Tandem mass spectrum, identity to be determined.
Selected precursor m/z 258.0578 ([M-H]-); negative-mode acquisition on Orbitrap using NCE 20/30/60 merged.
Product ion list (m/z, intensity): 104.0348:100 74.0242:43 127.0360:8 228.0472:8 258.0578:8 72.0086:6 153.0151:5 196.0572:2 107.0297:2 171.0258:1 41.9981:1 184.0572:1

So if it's [M-H]-, the molecule itself is 258.0578 + 1.0073 = 259.0651 Da.
Against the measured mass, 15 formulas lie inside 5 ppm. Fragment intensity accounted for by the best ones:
C11H11F2NO4 -2.1 ppm, 100%
C8H18ClNO4S +2.2 ppm, 91%
C14H10FNO3 +2.3 ppm, 87%
C6H17N3O4S2 -3.8 ppm, 95%
C6H14FN3O5S +4.9 ppm, 90%
Assigning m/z 127.0360 as C7H5F2- works for C11H11F2NO4; the same peak has no subformula in C6H17N3O4S2.
Formula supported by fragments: C11H11F2NO4, -2.1 ppm, RDBE 6.
Explained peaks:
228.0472 C10H8F2NO3-, loss of formaldehyde (CH2O)
127.0360 C7H5F2-, loss of C4H5NO4
104.0348 C3H6NO3-, loss of C8H4F2O
74.0242 C2H4NO2-, loss of C9H6F2O2; glycinate
72.0086 C2H2NO2-, loss of C9H8F2O2
Compound: O=C(Cc1ccc(F)c(F)c1)NC(CO)C(=O)O; Formula: C11H11F2NO4
